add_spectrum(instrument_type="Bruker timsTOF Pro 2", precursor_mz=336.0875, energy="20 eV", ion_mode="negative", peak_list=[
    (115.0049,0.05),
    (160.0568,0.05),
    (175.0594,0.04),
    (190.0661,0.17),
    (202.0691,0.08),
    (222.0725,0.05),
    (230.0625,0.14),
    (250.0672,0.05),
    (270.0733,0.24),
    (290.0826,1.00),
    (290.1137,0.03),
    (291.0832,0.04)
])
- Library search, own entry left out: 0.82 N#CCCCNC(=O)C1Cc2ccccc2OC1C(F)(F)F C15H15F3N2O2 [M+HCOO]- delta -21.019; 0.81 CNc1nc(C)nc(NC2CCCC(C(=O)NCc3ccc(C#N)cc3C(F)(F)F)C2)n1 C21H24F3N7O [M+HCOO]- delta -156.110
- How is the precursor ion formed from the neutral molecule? [M+HCOO]-
- Give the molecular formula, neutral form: C13H13F4NO2
- Unsaturation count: 6
- Name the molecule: N-[2-(3-fluorophenyl)cyclopropyl]-2-(2,2,2-trifluoroethoxy)acetamide
- Best-matching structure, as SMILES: O=C(COCC(F)(F)F)NC1CC1c1cccc(F)c1
